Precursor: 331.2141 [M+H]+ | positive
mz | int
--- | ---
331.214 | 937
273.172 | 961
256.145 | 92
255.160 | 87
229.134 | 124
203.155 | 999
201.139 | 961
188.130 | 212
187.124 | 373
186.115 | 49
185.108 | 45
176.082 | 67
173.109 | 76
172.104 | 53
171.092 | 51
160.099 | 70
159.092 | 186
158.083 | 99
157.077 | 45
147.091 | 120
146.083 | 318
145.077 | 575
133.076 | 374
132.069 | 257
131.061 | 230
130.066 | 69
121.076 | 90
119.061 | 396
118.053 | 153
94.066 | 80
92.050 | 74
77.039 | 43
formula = C18H26N4O2
smiles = COC(C)c1noc(CNc2ccccc2N2CCCCCC2)n1
name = 2-(azepan-1-yl)-N-{[3-(1-methoxyethyl)-1,2,4-oxadiazol-5-yl]methyl}aniline
instrument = Bruker timsTOF Pro 2
collision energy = 20/40/60 eV combined
ccs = 174.3
